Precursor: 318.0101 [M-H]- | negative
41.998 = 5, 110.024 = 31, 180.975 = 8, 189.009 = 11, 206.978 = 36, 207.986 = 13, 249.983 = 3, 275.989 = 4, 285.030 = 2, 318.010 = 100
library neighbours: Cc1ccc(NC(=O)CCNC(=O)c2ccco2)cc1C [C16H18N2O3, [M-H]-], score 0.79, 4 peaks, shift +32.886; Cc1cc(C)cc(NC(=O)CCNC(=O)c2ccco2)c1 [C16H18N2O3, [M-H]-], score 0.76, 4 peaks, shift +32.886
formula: C14H10ClN3O2S
diagnostic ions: 41.998 = cyanate
name: N'-[4-(4-chlorophenyl)-1,3-thiazol-2-yl]-2-furohydrazide
smiles: O=C(NNc1nc(-c2ccc(Cl)cc2)cs1)c1ccco1
instrument: Orbitrap ID-X
collision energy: NCE 20%
